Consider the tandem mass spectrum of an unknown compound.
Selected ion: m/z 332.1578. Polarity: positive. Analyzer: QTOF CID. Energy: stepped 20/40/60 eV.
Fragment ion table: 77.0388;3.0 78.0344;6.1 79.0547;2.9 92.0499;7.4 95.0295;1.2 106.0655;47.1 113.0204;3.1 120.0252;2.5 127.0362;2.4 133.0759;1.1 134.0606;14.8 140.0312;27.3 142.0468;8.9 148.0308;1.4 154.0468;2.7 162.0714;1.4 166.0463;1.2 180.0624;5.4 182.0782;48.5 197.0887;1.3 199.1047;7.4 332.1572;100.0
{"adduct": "[M+H]+", "neutral_mass": "331.1496", "fragments": "182.0782 C10H10F2N+, 140.0312 C7H4F2N+, 106.0655 C7H8N+", "formula": "C18H19F2N3O", "groups": "amide, aniline nitrogen, benzene ring, pyridine, pyrrolidine, aryl fluoride", "smiles": "C1CC(NC(=O)CCc2cccnc2)CN1c1ccc(F)cc1F"}
